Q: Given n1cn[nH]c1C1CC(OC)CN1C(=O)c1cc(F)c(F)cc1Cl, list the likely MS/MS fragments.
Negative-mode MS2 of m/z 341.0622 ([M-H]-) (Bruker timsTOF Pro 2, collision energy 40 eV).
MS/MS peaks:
large: 161.047,106.040,118.040. medium: 200.979,133.052,107.048,171.978,150.068,110.023,146.982,193.076,94.039. small: 134.036,135.044,194.080,149.042.
CCS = 170.0
